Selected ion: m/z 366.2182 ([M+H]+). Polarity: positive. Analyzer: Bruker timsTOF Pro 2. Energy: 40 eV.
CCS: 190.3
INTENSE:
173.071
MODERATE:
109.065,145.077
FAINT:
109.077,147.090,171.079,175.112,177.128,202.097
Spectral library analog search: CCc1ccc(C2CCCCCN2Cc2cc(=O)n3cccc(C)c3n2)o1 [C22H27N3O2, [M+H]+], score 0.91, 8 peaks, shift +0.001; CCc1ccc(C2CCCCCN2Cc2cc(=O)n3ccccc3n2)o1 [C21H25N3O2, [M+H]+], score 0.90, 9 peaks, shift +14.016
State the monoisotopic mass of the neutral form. 365.2103
Assigned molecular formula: C22H27N3O2
Exercise: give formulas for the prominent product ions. 177.128 C12H17O+; 175.112 C12H15O+; 173.071 C10H9N2O+; 147.090 C9H11N2+; 145.077 C9H9N2+; 109.065 C7H9O+
Connectivity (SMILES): CCc1ccc(C2CCCCCN2Cc2cc(=O)n3ccc(C)cc3n2)o1
